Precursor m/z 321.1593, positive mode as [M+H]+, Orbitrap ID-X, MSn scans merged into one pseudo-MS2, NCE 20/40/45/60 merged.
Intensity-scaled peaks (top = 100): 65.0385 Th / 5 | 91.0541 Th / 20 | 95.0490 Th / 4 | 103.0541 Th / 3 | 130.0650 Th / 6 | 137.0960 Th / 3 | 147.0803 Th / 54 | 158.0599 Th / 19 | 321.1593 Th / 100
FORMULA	C20H20N2O2
RDBE	12
SMILES	CCCc1ccc(C(=O)NCc2ccc(-c3ccoc3)nc2)cc1
